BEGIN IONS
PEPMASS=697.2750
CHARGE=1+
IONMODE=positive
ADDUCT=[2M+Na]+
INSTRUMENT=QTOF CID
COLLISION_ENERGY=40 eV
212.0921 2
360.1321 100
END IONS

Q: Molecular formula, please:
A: C19H19N3O3
Q: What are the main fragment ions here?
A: 360.1321 C19H19N3NaO3+
